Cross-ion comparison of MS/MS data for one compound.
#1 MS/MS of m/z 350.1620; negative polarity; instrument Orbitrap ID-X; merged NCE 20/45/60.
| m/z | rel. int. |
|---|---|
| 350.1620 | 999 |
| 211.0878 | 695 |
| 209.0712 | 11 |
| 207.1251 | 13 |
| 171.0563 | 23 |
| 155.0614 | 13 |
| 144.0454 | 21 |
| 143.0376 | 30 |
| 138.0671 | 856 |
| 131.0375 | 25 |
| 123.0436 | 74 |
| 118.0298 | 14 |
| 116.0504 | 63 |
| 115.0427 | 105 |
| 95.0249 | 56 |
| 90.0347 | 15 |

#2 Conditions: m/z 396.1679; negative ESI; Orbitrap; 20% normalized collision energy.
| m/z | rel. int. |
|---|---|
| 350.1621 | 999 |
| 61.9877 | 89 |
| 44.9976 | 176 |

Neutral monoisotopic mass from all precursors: 351.1693 from 350.1620 as [M-H]-; 351.1697 from 396.1679 as [M+HCOO]-.
formula	C19H21N5O2
fragments	from the [M-H]- precursor, 211.0878 C13H11N2O-, 138.0671 C6H8N3O-, 123.0436 C5H5N3O-, 116.0504 C8H6N-, 115.0427 C8H5N-
smiles	CN(C)c1cncc(OC2CCN(C(=O)c3ccc4[nH]ccc4c3)C2)n1
